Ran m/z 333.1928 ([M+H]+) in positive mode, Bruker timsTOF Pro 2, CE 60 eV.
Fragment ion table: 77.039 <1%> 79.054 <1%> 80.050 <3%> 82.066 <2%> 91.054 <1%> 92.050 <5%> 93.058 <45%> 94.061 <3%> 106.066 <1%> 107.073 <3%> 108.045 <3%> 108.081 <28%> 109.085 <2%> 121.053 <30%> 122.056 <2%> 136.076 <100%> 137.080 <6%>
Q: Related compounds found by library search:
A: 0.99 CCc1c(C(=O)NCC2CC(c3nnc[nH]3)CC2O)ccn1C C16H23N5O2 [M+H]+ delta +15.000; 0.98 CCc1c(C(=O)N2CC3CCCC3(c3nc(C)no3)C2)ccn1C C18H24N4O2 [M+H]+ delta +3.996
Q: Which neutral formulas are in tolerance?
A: C17H24N4O3 (+2.1 ppm), C15H29N2O4P (-2.9 ppm), C17H32O2S2 (+3.5 ppm), C17H27ClF2N2 (+7.3 ppm), C12H22F2N8O (-8.9 ppm); 24 CHNOPSFCl formulas within 10 ppm
Q: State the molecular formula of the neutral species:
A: C17H24N4O3
Q: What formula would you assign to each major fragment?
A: 136.076 C8H10NO+, 108.081 C7H10N+, 107.073 C7H9N+, 93.058 C6H7N+, 92.050 C6H6N+
Q: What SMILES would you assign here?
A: CCc1c(C(=O)NCC2CC(c3nc(C)no3)CC2O)ccn1C
